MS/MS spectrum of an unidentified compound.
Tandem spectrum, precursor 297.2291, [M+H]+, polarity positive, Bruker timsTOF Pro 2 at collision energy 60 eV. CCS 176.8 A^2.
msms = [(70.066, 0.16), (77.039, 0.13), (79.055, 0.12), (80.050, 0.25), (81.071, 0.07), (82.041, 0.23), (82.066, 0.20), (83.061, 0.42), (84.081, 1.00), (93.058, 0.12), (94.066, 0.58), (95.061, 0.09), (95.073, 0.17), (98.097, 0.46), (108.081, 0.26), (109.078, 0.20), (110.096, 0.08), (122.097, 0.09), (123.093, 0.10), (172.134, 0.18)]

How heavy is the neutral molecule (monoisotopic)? 296.2212. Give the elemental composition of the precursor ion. C15H29N4O2+. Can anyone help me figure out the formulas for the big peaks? 108.081 C7H10N+, 98.097 C6H12N+, 94.066 C6H8N+, 84.081 C5H10N+, 80.050 C5H6N+. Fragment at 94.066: C6H8N+. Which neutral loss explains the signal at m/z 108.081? C8H19N3O2. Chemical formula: C15H28N4O2. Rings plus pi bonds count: 4. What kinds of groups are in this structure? methoxy; tertiary amine; morpholine. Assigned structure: COCC1CN(Cc2cn(C(C)(C)C)nn2)CC(C)(C)O1.
